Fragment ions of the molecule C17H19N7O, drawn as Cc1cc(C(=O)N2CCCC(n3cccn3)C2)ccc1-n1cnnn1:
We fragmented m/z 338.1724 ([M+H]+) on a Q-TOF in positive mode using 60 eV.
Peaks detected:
high [above 30% of base peak] | 131.0610	104.0500	77.0393
mid [5-30%] | 159.0572	84.0816	78.0366
Collision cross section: 186.2
